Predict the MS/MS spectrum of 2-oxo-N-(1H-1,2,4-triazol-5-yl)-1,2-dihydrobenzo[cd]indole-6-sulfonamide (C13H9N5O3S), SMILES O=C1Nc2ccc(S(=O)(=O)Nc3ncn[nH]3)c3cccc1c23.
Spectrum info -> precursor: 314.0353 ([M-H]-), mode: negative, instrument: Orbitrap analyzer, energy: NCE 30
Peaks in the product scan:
strong (>30%): 183.0311
medium (5-30%): 83.0355 [C2H3N4-] 167.0364 168.0442 193.0393 195.0549 232.0057 [C11H6NO3S-] 314.0334 [C13H8N5O3S-]
